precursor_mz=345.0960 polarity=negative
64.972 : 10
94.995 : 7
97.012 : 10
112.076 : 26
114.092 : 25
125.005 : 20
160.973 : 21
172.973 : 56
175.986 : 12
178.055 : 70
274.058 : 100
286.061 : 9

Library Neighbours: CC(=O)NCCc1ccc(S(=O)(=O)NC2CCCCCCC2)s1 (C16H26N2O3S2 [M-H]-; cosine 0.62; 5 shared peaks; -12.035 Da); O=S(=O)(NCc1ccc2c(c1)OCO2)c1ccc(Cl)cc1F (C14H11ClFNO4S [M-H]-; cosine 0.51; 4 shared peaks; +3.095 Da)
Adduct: [M-H]-
Formula: C14H22N2O4S2
Smiles: C1C(CO)C(C)CN1S(=O)(=O)c1ccc(CCNC(C)=O)s1
Name: N-[2-(5-{[(3S,4S)-3-(hydroxymethyl)-4-methylpyrrolidin-1-yl]sulfonyl}thiophen-2-yl)ethyl]acetamide
Instrument: Bruker timsTOF Pro 2
Collision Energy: 20/40/60 eV combined
Ccs: 170.1
